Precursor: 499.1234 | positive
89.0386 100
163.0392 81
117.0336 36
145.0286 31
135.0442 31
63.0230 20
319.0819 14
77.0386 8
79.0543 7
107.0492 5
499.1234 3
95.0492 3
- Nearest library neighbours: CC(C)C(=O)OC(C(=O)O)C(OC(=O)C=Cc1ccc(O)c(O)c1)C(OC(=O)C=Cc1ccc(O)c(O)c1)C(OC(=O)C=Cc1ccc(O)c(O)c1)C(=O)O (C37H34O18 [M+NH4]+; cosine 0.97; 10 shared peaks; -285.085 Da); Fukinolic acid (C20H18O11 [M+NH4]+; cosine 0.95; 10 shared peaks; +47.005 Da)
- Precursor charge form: [M+H-H2O]+
- Mass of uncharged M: 516.1268
- Which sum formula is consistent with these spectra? C25H24O12
- Assign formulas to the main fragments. 163.0392 C9H7O3+; 145.0286 C9H5O2+; 135.0442 C8H7O2+; 117.0336 C8H5O+; 89.0386 C7H5+
- Single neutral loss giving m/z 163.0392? C16H16O8
- Calc. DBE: 14
- Class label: Organic oxygen compounds > Organooxygen compounds > Alcohols and polyols
- NP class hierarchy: Shikimates and Phenylpropanoids; Phenylpropanoids (C6-C3)
- Which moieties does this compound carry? carboxylic acid; ester; phenol; alcohol; benzene ring
- Proper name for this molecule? Dicaffeoylquinic acid
- Proposed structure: O=C(C=Cc1ccc(O)c(O)c1)OC1CC(O)(C(=O)O)CC(OC(=O)C=Cc2ccc(O)c(O)c2)C1O
- Organisms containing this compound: Ipomoea batatas, Solidago canadensis, Pyrus communis and 44 more
- MS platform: Orbitrap ID-X, MSn scans merged into one pseudo-MS2
- CE: NCE 20/30/40/60 merged
